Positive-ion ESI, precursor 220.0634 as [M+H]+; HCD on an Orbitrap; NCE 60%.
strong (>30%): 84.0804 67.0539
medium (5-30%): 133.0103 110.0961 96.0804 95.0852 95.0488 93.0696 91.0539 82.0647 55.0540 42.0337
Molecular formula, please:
C8H13NO4S
Translate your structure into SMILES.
CC12CCCN1S(=O)(=O)C(C(=O)O)C2
